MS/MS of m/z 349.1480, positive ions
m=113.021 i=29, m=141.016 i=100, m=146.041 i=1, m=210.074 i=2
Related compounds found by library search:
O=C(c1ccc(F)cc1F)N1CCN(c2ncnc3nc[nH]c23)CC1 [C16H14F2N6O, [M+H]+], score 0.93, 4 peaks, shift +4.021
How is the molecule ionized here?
[M+H]+
Anyone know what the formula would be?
C17H18F2N4O2
Write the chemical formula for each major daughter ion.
141.016 C7H3F2O+, 113.021 C6H3F2+
Fragment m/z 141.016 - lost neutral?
C10H16N4O
Structure, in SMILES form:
CCOc1cc(N2CCN(C(=O)c3ccc(F)cc3F)CC2)ncn1
Instrument:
Bruker timsTOF Pro 2
Collision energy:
60 eV
CCS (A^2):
183.5
